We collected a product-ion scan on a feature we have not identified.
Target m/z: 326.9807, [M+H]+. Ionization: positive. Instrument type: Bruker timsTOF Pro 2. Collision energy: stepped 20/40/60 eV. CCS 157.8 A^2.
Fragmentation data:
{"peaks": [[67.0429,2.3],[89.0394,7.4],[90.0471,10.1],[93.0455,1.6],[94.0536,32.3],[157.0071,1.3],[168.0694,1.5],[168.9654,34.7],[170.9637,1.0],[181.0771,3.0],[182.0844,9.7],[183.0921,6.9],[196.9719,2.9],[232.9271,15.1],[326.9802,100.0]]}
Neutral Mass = 325.9725
Precursor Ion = C12H12BrN2O2S+
Fragments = 232.9271 C7H6BrO2S+, 168.9654 C7H6Br+, 94.0536 C5H6N2+, 90.0471 C7H6+, 89.0394 C7H5+
Formula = C12H11BrN2O2S
Rdbe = 8
Groups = sulfonamide; benzene ring; pyridine; aryl bromide
Smiles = Cc1cccc(S(=O)(=O)Nc2ccccn2)c1Br
